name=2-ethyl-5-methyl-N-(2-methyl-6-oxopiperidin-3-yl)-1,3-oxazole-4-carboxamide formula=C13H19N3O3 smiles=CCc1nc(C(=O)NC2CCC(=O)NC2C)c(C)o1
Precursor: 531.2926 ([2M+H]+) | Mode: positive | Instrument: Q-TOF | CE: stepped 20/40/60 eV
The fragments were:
	85.0635; 2
	85.1017; 2
	112.0759; 18
	138.0556; 42
	155.0814; 5
	248.1386; 15
	249.1235; 12
	266.1492; 100
